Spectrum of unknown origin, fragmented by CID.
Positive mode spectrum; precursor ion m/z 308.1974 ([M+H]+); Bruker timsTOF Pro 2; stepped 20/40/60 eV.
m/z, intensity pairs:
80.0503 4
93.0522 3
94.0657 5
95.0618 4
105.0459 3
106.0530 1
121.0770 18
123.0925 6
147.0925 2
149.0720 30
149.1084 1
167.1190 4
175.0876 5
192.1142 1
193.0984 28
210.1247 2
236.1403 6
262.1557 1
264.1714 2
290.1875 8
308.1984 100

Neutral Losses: H2O (water) to 290.1875
Formula: C16H25N3O3
Smiles: CCOC1CC(NC(=O)c2c3c(nn2C)C(C)OC(C)C3)C1
